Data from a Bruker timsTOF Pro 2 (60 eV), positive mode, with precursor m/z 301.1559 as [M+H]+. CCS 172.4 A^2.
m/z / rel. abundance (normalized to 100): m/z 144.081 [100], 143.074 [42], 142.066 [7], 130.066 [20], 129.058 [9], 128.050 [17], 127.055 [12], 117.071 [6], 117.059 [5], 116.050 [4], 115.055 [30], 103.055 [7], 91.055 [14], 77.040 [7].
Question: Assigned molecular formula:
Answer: C17H20N2O3
Question: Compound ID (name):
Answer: 1-[2-(3-methyl-1H-indol-1-yl)acetyl]piperidine-4-carboxylic acid
Question: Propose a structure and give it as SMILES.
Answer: Cc1cn(CC(=O)N2CCC(C(=O)O)CC2)c2ccccc12
